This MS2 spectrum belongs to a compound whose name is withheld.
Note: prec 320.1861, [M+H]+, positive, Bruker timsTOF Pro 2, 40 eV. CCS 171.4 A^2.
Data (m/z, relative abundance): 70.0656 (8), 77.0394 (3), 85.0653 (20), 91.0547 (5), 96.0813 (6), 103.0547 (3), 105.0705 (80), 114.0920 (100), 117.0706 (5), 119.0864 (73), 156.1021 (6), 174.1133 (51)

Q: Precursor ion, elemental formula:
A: C18H26NO4+
Q: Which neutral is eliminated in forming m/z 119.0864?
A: C9H15NO4
Q: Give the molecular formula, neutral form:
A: C18H25NO4
Q: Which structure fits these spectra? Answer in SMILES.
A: Cc1ccccc1CCC(=O)N(CCC(=O)O)CC1CCCO1
